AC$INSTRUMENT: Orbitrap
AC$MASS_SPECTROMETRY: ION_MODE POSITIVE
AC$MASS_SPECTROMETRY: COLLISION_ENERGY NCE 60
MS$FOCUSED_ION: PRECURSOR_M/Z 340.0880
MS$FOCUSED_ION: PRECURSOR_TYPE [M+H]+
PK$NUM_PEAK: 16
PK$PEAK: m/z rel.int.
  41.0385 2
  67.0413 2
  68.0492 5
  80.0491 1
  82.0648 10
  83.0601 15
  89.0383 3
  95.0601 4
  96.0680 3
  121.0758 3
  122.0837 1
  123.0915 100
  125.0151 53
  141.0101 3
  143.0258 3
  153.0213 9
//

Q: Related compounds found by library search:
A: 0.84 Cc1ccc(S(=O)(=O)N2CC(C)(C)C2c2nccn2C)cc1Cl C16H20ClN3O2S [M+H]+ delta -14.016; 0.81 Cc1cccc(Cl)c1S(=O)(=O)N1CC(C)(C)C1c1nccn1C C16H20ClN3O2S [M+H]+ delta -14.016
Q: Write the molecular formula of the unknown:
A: C15H18ClN3O2S
Q: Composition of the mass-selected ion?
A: C15H19ClN3O2S+
Q: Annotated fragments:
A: 125.0151 C7H6Cl+; 123.0915 C7H11N2+; 121.0758 C7H9N2+; 95.0601 C5H7N2+; 89.0383 C7H5+; 83.0601 C4H7N2+; 68.0492 C4H6N+
Q: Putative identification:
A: 1-{[1-(3-chloro-2-methylbenzenesulfonyl)azetidin-3-yl]methyl}-2-methyl-1H-imidazole
Q: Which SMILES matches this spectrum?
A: O=S(=O)(c1cccc(Cl)c1C)N1CC(Cn2ccnc2C)C1
